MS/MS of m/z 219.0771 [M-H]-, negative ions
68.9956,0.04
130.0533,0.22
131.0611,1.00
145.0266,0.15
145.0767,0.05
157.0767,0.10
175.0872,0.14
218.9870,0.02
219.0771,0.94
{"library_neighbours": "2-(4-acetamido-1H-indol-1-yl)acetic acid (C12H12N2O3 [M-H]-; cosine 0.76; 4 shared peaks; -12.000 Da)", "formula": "C11H12N2O3", "groups": "carboxylic acid, alcohol, benzene ring, imidazole", "smiles": "Cc1nc2cc(C(=O)O)ccc2n1CCO", "instrument": "Orbitrap ID-X, MSn scans merged into one pseudo-MS2", "collision_energy": "merged NCE 20/30/40/60"}
